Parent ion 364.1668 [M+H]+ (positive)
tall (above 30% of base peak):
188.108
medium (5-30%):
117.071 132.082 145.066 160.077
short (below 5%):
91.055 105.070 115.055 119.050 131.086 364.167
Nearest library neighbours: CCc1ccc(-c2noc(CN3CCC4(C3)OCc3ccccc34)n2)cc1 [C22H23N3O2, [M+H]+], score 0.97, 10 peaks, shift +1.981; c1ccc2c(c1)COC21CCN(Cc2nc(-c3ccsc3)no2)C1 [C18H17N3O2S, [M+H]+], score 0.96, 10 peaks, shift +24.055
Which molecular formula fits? C21H21N3O3
Q: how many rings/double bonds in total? 13
2D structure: COc1ccc(-c2noc(CN3CCC4(C3)OCc3ccccc34)n2)cc1
Which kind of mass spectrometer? Bruker timsTOF Pro 2
Which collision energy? stepped 20/40/60 eV
